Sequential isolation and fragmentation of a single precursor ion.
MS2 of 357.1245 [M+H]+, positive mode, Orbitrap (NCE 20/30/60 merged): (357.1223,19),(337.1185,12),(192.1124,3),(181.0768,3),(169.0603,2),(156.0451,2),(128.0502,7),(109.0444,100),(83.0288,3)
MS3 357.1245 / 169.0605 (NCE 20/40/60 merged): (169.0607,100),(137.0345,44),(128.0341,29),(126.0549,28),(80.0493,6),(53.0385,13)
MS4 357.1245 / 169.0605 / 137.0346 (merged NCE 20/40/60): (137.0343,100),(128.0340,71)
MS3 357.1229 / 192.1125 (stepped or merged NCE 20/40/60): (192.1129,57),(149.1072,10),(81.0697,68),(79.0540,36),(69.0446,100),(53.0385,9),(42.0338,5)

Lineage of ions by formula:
C19H18FN2O4+, minus C12H9FO gives C7H9N2O3+, minus CH4O gives C6H5N2O2+
{"formula": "C19H17FN2O4", "smiles": "Cn1cc(OCc2ccc(F)cc2)c(=O)cc1C(=O)NCc1ccco1"}
